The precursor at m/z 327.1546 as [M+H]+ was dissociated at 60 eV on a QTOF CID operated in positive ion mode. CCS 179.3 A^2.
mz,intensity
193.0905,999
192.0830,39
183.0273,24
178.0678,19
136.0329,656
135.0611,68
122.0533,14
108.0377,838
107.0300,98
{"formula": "C16H23FN2O2S", "smiles": "CSCc1cc(C(=O)N(C)CCN2CCOCC2)ccc1F"}
